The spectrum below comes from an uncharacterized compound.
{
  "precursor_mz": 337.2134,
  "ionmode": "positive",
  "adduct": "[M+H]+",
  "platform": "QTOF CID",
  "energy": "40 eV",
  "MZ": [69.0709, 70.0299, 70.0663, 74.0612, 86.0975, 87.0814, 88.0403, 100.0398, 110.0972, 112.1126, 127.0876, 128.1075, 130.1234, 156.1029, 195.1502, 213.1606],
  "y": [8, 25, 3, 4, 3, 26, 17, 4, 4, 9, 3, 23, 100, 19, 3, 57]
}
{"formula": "C18H28N2O4", "smiles": "CCC1(C)CN(C(=O)NCC(C)Oc2ccc(OC)cc2)CCO1"}
